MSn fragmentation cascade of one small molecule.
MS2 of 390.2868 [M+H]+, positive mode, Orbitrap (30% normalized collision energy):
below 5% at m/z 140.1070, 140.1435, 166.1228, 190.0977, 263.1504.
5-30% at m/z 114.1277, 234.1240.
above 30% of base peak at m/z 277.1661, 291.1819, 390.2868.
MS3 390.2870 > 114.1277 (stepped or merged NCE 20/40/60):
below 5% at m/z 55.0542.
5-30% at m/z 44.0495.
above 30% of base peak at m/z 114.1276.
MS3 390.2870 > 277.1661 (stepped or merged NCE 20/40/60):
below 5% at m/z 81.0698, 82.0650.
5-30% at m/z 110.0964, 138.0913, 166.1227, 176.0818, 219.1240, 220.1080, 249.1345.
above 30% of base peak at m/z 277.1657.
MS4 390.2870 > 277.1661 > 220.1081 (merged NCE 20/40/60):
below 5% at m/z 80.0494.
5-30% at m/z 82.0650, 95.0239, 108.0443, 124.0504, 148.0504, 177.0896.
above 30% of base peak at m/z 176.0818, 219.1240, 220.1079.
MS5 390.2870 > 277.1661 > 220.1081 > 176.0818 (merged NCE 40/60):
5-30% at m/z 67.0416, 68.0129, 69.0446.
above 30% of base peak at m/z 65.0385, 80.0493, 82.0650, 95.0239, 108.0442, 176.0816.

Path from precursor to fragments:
C21H36N5O2+ -(C14H20N4O2)-> C7H16N+
C21H36N5O2+ -(C7H15N)-> C14H21N4O2+ -(C3H7N)-> C11H14N3O2+ -(C2H4O)-> C9H10N3O+
FORMULA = C21H35N5O2
NAME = 2-[1-(2-METHOXYPYRIMIDIN-4-YL)PIPERIDIN-4-YL]-N-[3-(4-METHYLPIPERIDIN-1-YL)PROPYL]ACETAMIDE
SMILES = c1(N2CCC(CC(=O)NCCCN3CCC(C)CC3)CC2)ccnc(OC)n1
